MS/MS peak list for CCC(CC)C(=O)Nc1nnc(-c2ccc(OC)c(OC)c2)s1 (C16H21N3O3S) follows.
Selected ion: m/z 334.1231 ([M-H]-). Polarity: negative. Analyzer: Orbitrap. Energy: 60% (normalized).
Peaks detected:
moz 57.9751, int 0.056
moz 139.0869, int 1.000
moz 148.0398, int 0.070
moz 232.9895, int 0.064
moz 248.0129, int 0.050, annotation C10H6N3O3S-
moz 276.0802, int 0.152, annotation C13H14N3O2S-
moz 304.0753, int 0.155, annotation C14H14N3O3S-
